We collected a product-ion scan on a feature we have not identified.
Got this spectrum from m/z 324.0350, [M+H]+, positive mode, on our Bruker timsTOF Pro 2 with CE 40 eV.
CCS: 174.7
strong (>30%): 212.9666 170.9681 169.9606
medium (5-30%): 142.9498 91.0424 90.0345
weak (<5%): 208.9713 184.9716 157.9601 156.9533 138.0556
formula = C13H14BrN3O2
smiles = o1nc(C(=O)NCc2cncc(Br)c2)cc1CCC
